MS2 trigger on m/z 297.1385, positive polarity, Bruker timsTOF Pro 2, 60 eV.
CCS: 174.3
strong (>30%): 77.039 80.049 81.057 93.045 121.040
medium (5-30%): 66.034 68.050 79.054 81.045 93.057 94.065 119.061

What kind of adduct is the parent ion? [M+H]+
Which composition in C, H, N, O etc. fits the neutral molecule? C13H20N4O2S
Identify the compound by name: N-{1-aminospiro[2.3]hexan-5-yl}-1-cyclobutyl-1H-pyrazole-4-sulfonamide
Resolved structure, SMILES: NC1CC12CC(NS(=O)(=O)c1cnn(C3CCC3)c1)C2
